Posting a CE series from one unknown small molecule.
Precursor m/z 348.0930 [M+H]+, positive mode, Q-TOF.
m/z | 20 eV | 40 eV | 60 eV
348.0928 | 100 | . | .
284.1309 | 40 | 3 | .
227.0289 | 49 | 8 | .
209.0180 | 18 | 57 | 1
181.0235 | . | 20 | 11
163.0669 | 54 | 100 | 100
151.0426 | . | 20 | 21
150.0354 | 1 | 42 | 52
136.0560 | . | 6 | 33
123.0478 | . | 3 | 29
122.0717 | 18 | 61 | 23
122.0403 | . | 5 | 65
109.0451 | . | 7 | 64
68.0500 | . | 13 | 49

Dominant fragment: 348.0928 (C15H15FN5O2S+) at low energy, 163.0669 (C9H8FN2+) at high energy.
Q: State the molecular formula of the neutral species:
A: C15H14FN5O2S
Q: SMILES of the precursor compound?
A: O=S(=O)(Cc1nc(C2CC2)n[nH]1)c1nccn1-c1cccc(F)c1
